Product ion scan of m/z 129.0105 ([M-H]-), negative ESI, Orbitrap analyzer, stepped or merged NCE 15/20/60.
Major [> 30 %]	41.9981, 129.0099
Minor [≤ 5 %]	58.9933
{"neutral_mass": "130.0179", "candidate_formulas": "C4H3FN2O2 (-0.6 ppm), C5H7O2P (-4.5 ppm)", "formula": "C4H3FN2O2", "fragments": "41.9981 CNO-", "np_class": "Alkaloids; Pseudoalkaloids", "smiles": "c1(=O)[nH]cc(F)c(=O)[nH]1", "name": "5-Fluorouracil", "reported_from": "Eurycoma longifolia, Penicillium arenicola"}
